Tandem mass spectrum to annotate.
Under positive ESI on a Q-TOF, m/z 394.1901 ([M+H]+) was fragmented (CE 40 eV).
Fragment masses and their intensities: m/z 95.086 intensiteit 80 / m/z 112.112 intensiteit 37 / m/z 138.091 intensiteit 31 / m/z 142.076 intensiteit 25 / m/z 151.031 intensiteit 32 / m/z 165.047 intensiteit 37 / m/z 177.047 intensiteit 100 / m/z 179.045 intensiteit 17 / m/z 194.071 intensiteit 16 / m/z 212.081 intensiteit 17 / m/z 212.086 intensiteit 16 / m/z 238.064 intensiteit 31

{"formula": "C20H28ClN3O3", "smiles": "NCCC1CCC(NC(=O)C(=O)N2CC(CO)C(c3ccc(Cl)cc3)C2)C1"}
